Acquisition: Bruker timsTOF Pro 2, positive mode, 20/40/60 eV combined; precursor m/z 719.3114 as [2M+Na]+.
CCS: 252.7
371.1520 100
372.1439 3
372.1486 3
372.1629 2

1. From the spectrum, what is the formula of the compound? C17H24N4O2S
2. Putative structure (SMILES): Cc1ncsc1CN(C)CC1CCN(C(=O)c2c(C)noc2C)C1
